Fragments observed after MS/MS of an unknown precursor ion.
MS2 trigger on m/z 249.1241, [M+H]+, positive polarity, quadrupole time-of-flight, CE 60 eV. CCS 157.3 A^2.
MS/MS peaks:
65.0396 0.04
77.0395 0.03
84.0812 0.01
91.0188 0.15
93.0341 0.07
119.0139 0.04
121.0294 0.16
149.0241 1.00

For [M+H]+ the neutral molecule weighs 249.1241 - 1.0073 = 248.1168.
My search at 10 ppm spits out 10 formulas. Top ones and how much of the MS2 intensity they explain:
C10H17FN2O4 -1.7 ppm, 100%
C13H16N2O3 +2.9 ppm, 100%
C8H17ClN6O +6.4 ppm, 84%
C11H13FN6 -7.0 ppm, 77%
Equal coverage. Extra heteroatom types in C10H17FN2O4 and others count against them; C13H16N2O3 stands (+2.9 ppm, RDBE 7).
Working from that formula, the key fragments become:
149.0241 C8H5O3+, loss of C5H12N2
121.0294 C7H5O2+, loss of C6H12N2O
119.0139 C7H3O2+, loss of C6H14N2O
93.0341 C6H5O+, loss of C7H12N2O2
91.0188 C6H3O+, loss of C7H14N2O2
Best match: NC1CCCN(C(=O)c2cccc3c2OCO3)C1 [C13H16N2O3]
